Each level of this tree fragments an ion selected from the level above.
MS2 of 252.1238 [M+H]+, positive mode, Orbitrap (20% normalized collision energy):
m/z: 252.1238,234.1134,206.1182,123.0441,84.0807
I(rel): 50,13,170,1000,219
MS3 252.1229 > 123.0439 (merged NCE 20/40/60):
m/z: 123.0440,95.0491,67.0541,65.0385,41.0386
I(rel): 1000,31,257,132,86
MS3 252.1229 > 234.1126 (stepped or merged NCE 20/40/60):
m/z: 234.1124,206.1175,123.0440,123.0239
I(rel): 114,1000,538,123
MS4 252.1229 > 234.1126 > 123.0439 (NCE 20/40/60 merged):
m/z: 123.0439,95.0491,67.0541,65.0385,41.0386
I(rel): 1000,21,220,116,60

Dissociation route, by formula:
C13H18NO4+ -(C6H11NO2)-> C7H7O2+
C13H18NO4+ -(H2O)-> C13H16NO3+ -(C6H9NO)-> C7H7O2+
Assigned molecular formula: C13H17NO4. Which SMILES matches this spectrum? Cc1cc(C)c(C(=O)N2CCCCC2C(=O)O)o1.
